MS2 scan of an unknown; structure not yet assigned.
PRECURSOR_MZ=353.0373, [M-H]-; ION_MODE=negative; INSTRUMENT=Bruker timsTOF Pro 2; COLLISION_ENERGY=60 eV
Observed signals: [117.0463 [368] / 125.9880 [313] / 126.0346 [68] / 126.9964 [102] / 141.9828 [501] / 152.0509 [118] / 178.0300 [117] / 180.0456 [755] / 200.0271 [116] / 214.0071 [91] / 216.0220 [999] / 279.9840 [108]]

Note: [M-H]- assumed; M = 353.0373 + 1.0073 = 354.0446 Da.
Accurate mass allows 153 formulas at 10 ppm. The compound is C15H15ClN2O4S (+1.3 ppm, 9 rings plus double bonds).
Subformula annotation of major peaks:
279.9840 C12H7ClNO3S-, loss of C3H7NO
117.0463 C7H5N2-, loss of C8H9ClO4S
Each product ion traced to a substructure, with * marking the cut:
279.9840 *Oc1ccc(Cl)cc1S(=O)(=O)Nc1ccccc1*
Identified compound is 2-(5-chloro-2-ethoxybenzenesulfonamido)benzamide; C15H15ClN2O4S; CCOc1ccc(Cl)cc1S(=O)(=O)Nc1ccccc1C(N)=O
